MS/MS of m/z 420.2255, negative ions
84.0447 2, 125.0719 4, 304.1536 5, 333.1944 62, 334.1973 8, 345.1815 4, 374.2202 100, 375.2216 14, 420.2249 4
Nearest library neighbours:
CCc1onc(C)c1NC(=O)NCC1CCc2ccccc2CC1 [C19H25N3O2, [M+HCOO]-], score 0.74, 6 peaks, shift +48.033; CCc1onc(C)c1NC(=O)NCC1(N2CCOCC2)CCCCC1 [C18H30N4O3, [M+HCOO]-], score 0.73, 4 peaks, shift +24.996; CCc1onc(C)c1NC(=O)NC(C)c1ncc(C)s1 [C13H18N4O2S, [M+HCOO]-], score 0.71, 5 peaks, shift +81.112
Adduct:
[M+HCOO]-
So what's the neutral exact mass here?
375.2270
Which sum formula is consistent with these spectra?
C19H29N5O3
SMILES:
CCc1onc(C)c1NC(=O)NC1CCC(N2CCN3C(=O)CCC3C2)C1
What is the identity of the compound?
3-(5-ethyl-3-methyl-1,2-oxazol-4-yl)-1-(3-{6-oxo-octahydropyrrolo[1,2-a]pyrazin-2-yl}cyclopentyl)urea
Which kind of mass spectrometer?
Bruker timsTOF Pro 2
CE:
stepped 20/40/60 eV
CCS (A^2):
204.0
